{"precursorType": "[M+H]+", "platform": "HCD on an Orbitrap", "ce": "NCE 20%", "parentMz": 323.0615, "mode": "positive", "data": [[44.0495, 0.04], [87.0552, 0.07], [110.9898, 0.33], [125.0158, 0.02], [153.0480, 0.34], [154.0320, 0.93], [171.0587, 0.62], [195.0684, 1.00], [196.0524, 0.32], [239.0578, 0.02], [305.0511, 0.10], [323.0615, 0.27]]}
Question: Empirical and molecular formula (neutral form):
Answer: C15H15ClN2O2S
Question: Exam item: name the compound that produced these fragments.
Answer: N-(2-{[(4-chlorophenyl)acetyl]amino}ethyl)thiophene-2-carboxamide
Question: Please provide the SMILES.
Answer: O=C(Cc1ccc(Cl)cc1)NCCNC(=O)c1cccs1
